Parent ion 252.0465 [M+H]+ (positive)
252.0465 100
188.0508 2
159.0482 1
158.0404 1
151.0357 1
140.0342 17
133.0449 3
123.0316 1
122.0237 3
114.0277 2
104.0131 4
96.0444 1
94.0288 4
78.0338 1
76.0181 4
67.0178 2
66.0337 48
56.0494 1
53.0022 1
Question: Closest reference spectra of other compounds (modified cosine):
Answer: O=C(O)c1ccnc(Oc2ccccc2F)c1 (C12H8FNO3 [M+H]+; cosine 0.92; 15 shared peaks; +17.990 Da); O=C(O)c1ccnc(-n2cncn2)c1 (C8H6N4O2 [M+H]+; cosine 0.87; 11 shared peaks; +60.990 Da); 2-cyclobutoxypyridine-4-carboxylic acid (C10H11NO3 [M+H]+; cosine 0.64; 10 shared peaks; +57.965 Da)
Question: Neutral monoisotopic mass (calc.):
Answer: 251.0394
Question: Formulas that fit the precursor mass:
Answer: C12H7F2NO3 (-0.7 ppm), C8H6FN7S (+1.1 ppm), C7H8ClF2N5O (+2.7 ppm), C15H6FNO2 (+3.9 ppm); 13 CHNOPSFCl formulas within 5 ppm
Question: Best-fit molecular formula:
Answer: C12H7F2NO3
Question: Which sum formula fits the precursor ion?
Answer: C12H8F2NO3+
Question: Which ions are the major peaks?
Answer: 140.0342 C6H6NO3+, 76.0181 C5H2N+, 66.0337 C4H4N+
Question: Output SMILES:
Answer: O=C(O)c1ccnc(Oc2ccc(F)cc2F)c1
Question: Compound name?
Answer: 2-(2,4-difluorophenoxy)pyridine-4-carboxylic acid
Question: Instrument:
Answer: Orbitrap ID-X, MSn scans merged into one pseudo-MS2
Question: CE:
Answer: NCE 20/40/45/60 merged
